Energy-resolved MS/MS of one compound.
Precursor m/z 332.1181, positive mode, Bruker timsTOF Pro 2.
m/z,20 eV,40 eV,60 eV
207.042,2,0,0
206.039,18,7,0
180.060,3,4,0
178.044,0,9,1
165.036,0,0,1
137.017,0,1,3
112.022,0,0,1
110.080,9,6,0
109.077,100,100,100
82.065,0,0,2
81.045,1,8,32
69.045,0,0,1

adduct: [M+H]+
formula: C15H17N5O2S
smiles: Cc1nc(-c2cnn(C)c2)sc1C(=O)OCCCn1cccn1
name: 3-(1H-pyrazol-1-yl)propyl 4-methyl-2-(1-methyl-1H-pyrazol-4-yl)-1,3-thiazole-5-carboxylate
